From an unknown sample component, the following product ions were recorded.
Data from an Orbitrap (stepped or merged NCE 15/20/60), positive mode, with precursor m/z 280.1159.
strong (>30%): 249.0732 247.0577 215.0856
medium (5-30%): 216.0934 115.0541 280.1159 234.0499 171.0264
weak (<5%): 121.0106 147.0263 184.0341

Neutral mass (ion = [M+H]+): 280.1159 - 1.0073 = 279.1086 Da.
Formula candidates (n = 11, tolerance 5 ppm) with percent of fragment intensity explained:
C18H17NS +1.6 ppm, 100%
C10H18F5NS +2.2 ppm, 88%
C10H13N7O3 +2.3 ppm, 57%
C8H15F2N7S +3.1 ppm, 100%
Tie-break: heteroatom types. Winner C18H17NS (+1.6 ppm, RDBE 11); runner-up C8H15F2N7S needs more element kinds.
Fragment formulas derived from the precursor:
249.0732 C17H13S+, loss of methylamine (CH5N)
247.0577 C17H11S+, loss of CH7N
234.0499 C16H10S+, loss of C2H8N
Rough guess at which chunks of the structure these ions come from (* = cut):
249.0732 *Cc1ccccc1Sc1cccc2ccccc12
247.0577 *Cc1ccccc1Sc1cccc2ccccc12
234.0499 *c1ccccc1Sc1cccc2ccccc12
Confirmed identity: IFN alpha-IFNAR-IN-1, C18H17NS, CNCc1ccccc1Sc1cccc2ccccc12
